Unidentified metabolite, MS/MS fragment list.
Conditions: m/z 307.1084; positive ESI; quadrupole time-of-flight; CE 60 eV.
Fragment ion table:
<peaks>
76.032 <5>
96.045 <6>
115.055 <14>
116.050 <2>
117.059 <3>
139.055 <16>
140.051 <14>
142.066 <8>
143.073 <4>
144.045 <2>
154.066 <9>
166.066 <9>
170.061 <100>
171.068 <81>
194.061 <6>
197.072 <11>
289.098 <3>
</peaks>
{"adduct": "[M+H]+", "formula": "C18H14N2O3", "smiles": "O=C(Nc1ccccc1O)c1cccc(Oc2ccncc2)c1", "name": "N-(2-hydroxyphenyl)-3-(pyridin-4-yloxy)benzamide"}
